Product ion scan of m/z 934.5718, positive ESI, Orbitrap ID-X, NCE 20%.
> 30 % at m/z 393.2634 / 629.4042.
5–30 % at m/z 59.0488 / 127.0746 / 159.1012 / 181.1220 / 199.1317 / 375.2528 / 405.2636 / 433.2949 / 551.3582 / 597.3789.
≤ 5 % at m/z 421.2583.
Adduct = [M+NH4]+
Formula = C47H80O17
Precursor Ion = C47H84NO17+
Np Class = Polyketides / Polyethers
Smiles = OC1(C)OC(C2CC(OC3CC(OC)C(OC)C(C)O3)C(C3(C)CCC(C4(C)CCC5(CC(O)C(C)C(C(C)C6OC(O)(CC(=O)O)C(C)C(OC)C6OC)O5)O4)O3)O2)C(C)CC1C
Name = Maduramicin
Main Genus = Actinomadura
